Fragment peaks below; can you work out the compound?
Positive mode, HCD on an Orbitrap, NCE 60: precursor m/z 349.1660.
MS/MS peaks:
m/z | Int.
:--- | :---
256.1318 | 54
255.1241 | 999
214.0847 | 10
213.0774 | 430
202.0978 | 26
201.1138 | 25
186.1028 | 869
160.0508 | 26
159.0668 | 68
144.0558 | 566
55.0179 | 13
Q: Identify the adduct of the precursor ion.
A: [M+H]+
Q: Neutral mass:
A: 348.1586
Q: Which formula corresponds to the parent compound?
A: C20H20N4O2
Q: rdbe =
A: 13
Q: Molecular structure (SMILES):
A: CCCn1cnc2ccc(-c3noc(C(C)Oc4ccccc4)n3)cc21
Q: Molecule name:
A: 6-[5-(1-PHENOXYETHYL)-1,2,4-OXADIAZOL-3-YL]-1-PROPYL-1H-1,3-BENZODIAZOLE
